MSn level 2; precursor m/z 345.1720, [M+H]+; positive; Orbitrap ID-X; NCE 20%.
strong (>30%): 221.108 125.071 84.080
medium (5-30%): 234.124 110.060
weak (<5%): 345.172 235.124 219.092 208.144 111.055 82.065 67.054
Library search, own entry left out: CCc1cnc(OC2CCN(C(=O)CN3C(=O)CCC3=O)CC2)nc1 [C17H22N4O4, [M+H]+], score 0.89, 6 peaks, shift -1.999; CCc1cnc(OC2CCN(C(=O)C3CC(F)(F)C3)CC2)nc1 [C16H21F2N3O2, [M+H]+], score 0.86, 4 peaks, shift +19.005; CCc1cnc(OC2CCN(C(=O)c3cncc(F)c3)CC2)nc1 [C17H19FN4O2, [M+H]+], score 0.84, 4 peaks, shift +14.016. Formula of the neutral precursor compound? C18H21FN4O2. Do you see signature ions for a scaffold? 84.080 = tetrahydropyridinium (piperidine type). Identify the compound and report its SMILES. CCc1cnc(OC2CCN(C(=O)Nc3ccccc3F)CC2)nc1.
